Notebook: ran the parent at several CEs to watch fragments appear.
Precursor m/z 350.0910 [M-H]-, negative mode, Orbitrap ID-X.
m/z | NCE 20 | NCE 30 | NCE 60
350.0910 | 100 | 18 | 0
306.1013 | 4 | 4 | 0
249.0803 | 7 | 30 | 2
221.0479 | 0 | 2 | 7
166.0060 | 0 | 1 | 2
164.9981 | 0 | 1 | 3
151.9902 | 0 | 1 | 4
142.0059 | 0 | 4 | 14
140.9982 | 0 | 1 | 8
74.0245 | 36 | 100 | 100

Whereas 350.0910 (C16H17ClN3O4-) is the most intense fragment under gentle conditions, 74.0245 (C2H4NO2-) prevails under harsh ones.
fragments: 249.0803 C13H14ClN2O-; 74.0245 C2H4NO2-
formula: C16H18ClN3O4
smiles: O=C(O)CNC(=O)CN1CCC(c2nc3cc(Cl)ccc3o2)CC1
